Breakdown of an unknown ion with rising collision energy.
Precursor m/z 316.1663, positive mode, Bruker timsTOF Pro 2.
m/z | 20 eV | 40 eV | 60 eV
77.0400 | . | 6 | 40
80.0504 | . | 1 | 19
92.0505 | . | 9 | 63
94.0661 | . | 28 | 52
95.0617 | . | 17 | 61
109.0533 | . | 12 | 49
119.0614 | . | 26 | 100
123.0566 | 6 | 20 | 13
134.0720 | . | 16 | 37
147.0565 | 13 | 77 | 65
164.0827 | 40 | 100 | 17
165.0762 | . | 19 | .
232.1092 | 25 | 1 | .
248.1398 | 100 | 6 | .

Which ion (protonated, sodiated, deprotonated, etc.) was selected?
[M+H]+
Which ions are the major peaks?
248.1398 C13H18N3O2+; 232.1092 C12H14N3O2+; 164.0827 C8H10N3O+; 147.0565 C8H7N2O+; 123.0566 C6H7N2O+; 109.0533 C6H7NO+; 95.0617 C5H7N2+; 94.0661 C6H8N+
Elemental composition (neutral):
C17H21N3O3
Give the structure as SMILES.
CCCCC(=O)Nc1ccc(OCc2noc(C3CC3)n2)cc1
Which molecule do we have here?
N-{4-[(5-cyclopropyl-1,2,4-oxadiazol-3-yl)methoxy]phenyl}pentanamide
